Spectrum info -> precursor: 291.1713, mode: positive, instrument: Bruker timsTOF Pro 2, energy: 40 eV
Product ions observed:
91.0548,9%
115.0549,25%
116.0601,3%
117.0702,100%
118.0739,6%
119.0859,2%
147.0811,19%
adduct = [M+H]+
neutral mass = 290.1630
precursor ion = C16H23N2O3+
fragments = 147.0811 C10H11O+; 117.0702 C9H9+; 115.0549 C9H7+
diagnostic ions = 91.0548 = benzyl/tropylium
formula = C16H22N2O3
rdbe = 7
groups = amide, tertiary amine, benzene ring, morpholine
smiles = CC1CN(Cc2cccc3c2CCOC3)CC(C(N)=O)O1
